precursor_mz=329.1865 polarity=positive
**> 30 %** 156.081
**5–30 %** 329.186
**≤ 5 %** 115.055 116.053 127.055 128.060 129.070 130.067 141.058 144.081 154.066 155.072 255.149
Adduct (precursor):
[M+H]+
What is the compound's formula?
C19H24N2O3
State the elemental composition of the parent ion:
C19H25N2O3+
Assign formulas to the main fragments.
255.149 C16H19N2O+; 156.081 C11H10N+; 141.058 C10H7N+
Product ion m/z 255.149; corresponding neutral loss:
C3H6O2
Give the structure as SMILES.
COC(=O)CC1(NCc2ccc3nc(C)ccc3c2)CCCOC1
Instrument:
Bruker timsTOF Pro 2
Energy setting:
stepped 20/40/60 eV
CCS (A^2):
183.0
